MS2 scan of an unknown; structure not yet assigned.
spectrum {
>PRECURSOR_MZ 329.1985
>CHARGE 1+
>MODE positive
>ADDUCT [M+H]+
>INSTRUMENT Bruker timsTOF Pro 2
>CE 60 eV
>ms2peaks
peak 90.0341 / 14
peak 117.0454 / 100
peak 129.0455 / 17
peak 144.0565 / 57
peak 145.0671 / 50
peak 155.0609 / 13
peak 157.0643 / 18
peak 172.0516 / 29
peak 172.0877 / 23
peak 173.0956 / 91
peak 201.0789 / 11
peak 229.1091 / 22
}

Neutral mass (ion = [M+H]+): 329.1985 - 1.0073 = 328.1912 Da.
Tolerance 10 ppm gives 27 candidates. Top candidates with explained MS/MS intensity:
C11H24N10S +1.9 ppm, 66%
C9H26FN8O2P +3.6 ppm, 51%
C18H24N4O2 +4.0 ppm, 89%
C13H22F2N8 -7.1 ppm, 50%
C11H21FN10O +8.7 ppm, 55%
Result: C18H24N4O2 explains the most MS/MS signal at +4.0 ppm, RDBE 9.
What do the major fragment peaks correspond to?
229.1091 C12H13N4O+, loss of C6H12O
172.0877 C10H10N3+, loss of C8H15NO2
172.0516 C9H6N3O+, loss of C9H19NO
155.0609 C10H7N2+, loss of C8H18N2O2
144.0565 C8H6N3+, loss of C10H19NO2
129.0455 C8H5N2+, loss of C10H20N2O2
90.0341 C6H4N+, loss of C12H21N3O2
Structural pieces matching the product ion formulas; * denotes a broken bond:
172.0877 *c1ccc2c(NCC)ncnc2c1
172.0516 *Nc1ncnc2cc(C(*)=O)ccc12
144.0565 *Nc1ncnc2cc(*)ccc12
129.0455 *c1ccc2c(*)ncnc2c1
Result: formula C18H24N4O2, SMILES CCNc1ncnc2cc(C(=O)N3CCC(COCC)C3)ccc12
